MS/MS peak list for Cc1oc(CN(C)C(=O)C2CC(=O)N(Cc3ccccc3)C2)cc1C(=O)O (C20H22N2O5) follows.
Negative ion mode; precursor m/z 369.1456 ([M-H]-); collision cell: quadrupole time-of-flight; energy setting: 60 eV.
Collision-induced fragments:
84.045 38 C4H6NO-
93.034 25 C6H5O-
112.041 100 C5H6NO2-
122.025 31 C6H4NO2-
123.033 19 C6H5NO2-
124.077 63 C7H10NO-
255.077 19 C14H11N2O3-
256.087 25
Ion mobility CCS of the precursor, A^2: 198.9
